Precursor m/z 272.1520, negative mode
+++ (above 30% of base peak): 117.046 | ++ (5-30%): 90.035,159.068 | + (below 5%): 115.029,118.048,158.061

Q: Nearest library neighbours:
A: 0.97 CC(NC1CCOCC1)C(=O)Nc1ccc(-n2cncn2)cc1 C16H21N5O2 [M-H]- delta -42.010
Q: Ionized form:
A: [M-H]-
Q: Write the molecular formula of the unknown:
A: C14H19N5O
Q: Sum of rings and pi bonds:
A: 8
Q: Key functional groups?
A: amide; primary amine; benzene ring
Q: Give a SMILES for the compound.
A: c1ncn(-c2ccc(NC(=O)C(N)CC(C)C)cc2)n1
Q: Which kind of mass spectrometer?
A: Bruker timsTOF Pro 2
Q: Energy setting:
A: 60 eV
Q: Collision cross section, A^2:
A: 170.8
